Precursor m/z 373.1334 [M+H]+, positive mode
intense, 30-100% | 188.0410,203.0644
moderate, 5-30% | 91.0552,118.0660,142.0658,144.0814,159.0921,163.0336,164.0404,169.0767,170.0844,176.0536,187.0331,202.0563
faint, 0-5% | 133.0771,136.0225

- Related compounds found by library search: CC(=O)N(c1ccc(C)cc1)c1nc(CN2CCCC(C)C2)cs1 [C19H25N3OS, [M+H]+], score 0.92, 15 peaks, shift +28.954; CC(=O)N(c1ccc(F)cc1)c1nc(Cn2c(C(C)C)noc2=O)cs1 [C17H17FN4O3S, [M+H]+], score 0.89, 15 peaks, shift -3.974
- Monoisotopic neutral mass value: 372.1256
- Identify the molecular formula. C18H20N4O3S
- Major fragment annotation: 203.0644 C11H11N2S+, 188.0410 C10H8N2S+, 187.0331 C10H7N2S+, 118.0660 C8H8N+, 91.0552 C7H7+
- Which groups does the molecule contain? amide, benzene ring, thiazole
- Proposed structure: c1(N(C(C)=O)c2ccc(C)cc2)nc(Cn2c(C(C)C)noc2=O)cs1
- Which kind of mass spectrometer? Bruker timsTOF Pro 2
- Energy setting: 60 eV
- CCS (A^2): 185.0
